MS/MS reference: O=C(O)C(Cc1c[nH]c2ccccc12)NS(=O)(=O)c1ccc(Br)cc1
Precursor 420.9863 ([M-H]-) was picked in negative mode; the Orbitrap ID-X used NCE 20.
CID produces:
# TALL
218.910
# MEDIUM
186.055 / 233.921 / 420.984
# SHORT
142.065
